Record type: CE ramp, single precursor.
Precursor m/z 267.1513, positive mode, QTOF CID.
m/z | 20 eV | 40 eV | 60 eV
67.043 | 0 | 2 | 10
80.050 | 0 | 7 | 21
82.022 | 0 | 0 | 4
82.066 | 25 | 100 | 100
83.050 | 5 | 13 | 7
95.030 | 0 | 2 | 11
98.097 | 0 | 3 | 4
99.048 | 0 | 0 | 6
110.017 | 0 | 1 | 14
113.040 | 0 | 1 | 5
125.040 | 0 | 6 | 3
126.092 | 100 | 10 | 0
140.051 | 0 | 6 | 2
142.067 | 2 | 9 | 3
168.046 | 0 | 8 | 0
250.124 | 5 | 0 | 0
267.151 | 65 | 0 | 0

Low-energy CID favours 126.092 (C7H12NO+), whereas high-energy CID favours 82.066 (C5H8N+).
How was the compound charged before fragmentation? [M+H]+
Which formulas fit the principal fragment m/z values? 126.092 C7H12NO+; 110.017 C6H3FO+; 95.030 C6H4F+; 83.050 C5H7O+; 82.066 C5H8N+; 67.043 C4H5N+
Provide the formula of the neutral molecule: C14H19FN2O2
SMILES: COc1cc(F)cc(NC(=O)CC2CCNCC2)c1
